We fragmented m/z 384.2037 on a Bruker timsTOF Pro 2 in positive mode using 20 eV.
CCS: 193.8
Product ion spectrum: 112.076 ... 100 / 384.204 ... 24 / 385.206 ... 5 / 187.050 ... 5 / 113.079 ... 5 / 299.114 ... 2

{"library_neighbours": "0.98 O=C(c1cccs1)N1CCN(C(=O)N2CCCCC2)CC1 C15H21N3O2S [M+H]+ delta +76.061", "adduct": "[M+H]+", "candidate_formulas": "C20H25N5O3 (+1.8 ppm), C12H26F5N5O3 (+2.2 ppm), C10H23F6N9 (-4.3 ppm), C20H30FNO3S (+8.8 ppm); 53 CHNOPSFCl formulas within 10 ppm", "formula": "C20H25N5O3", "smiles": "C1CN(C(=O)c2ccc(-c3nc(C)no3)cc2)CCN1C(=O)N1CCCCC1"}
